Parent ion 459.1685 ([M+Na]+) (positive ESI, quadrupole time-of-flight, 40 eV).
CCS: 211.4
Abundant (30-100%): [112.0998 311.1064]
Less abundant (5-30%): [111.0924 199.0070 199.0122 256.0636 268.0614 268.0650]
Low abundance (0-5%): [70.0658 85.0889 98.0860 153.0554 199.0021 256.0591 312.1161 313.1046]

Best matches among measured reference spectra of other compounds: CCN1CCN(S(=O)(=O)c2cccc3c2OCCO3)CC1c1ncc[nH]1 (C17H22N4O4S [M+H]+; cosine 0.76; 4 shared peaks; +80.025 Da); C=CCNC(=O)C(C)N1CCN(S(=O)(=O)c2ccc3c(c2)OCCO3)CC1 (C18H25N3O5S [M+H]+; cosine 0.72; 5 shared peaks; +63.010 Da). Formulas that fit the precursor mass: C20H28N4O5S (+2.8 ppm), C14H29N8O4PS (+5.2 ppm), C20H31F2O6P (-7.7 ppm), C16H30ClN6O4P (+8.7 ppm); 186 CHNOPSFCl formulas within 10 ppm. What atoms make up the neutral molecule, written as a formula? C20H28N4O5S. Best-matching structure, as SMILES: N1(S(=O)(=O)c2ccc3c(c2)OCCO3)CCCN(Cc2noc(C(C)(C)C)n2)CC1. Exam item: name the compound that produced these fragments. 1-[(5-tert-butyl-1,2,4-oxadiazol-3-yl)methyl]-4-(2,3-dihydro-1,4-benzodioxine-6-sulfonyl)-1,4-diazepane.
